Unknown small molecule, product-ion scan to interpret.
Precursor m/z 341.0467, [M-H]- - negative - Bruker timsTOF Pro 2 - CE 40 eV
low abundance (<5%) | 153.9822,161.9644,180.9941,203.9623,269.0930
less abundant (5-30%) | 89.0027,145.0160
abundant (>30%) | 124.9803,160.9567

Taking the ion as [M-H]-, the neutral mass is 341.0467 + 1.0073 = 342.0540 Da.
Taking C15H16Cl2N2O3 from the 127 candidates at 10 ppm (+0.5 ppm error, RDBE 8).
MS2 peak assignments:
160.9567 C6H3Cl2O-, loss of C9H12N2O2
124.9803 C6H2ClO-, loss of C9H13ClN2O2
89.0027 C6HO-, loss of C9H14Cl2N2O2
Substructure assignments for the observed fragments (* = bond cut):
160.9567 *c1c(O)cc(Cl)cc1Cl
Final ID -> Cc1noc(C)c1C(C)CNC(=O)c1c(O)cc(Cl)cc1Cl | C15H16Cl2N2O3
